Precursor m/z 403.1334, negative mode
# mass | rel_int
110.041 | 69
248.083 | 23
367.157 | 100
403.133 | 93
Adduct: [M+Cl]-
Formula: C20H21FN4O2
Fragments: 367.157 C20H20FN4O2-; 110.041 C6H5FN-
Groups: urea; benzene ring; pyrrolidine; aryl fluoride
Smiles: O=C(Nc1ccc(F)cc1)NC1CCN(C(=O)N2CCc3ccccc32)C1
Instrument: Orbitrap ID-X
Collision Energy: NCE 20%
